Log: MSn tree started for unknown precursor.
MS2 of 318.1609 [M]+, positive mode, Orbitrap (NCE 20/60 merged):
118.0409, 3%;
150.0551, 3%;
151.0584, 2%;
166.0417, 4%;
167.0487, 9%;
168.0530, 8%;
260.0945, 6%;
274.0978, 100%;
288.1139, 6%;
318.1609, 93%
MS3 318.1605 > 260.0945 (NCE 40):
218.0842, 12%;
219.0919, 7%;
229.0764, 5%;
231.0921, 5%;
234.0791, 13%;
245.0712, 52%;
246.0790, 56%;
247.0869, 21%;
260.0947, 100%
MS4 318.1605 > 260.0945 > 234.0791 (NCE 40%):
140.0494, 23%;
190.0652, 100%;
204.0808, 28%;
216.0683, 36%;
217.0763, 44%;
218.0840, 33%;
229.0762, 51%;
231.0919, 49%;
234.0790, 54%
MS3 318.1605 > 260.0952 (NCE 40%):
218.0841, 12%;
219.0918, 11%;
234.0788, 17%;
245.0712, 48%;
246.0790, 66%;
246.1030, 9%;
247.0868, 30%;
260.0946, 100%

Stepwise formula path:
C20H20N3O+ -(C3H8N)-> C17H12N2O+ -(C2H2)-> C15H10N2O+
Which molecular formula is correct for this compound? C20H20N3O+. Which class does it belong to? Benzoxazines / Phenoxazines. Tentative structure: CC[N+](CC)=c1ccc2nc3c(cc(N)c4ccccc43)oc-2c1. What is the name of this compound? nile blue(1+).
